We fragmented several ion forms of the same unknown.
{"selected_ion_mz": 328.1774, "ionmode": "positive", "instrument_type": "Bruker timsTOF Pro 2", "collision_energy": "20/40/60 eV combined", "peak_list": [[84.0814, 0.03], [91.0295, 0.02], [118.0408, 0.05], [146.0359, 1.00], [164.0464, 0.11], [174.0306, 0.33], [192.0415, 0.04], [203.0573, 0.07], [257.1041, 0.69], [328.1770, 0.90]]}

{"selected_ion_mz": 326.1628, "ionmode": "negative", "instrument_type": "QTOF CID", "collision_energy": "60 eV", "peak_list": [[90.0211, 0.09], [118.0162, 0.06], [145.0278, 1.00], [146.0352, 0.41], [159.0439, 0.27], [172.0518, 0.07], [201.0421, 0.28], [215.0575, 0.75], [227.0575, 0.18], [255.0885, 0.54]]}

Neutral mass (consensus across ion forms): 327.1701 from 328.1774 as [M+H]+; 327.1701 from 326.1628 as [M-H]-
Formula: C17H21N5O2
Fragments: from the [M+H]+ precursor, 257.1041 C13H13N4O2+; 203.0573 C9H7N4O2+; 174.0306 C8H4N3O2+; 146.0359 C7H4N3O+; 118.0408 C6H4N3+
Smiles: O=C(c1cc2c(=O)[nH]cnc2cn1)N1CCCC(N2CCCC2)C1
